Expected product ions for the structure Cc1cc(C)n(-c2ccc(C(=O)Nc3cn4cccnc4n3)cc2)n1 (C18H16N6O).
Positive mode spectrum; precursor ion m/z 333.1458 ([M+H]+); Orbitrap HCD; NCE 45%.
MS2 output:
s above 30% of base peak: [161.0455 [C7H5N4O+]; 199.0864 [C12H11N2O+]]
m 5-30%: [81.0444 [C4H5N2+]; 106.0396; 133.0506 [C6H5N4+]]
w below 5%: [171.0916 [C11H11N2+]; 333.1457 [C18H17N6O+]]
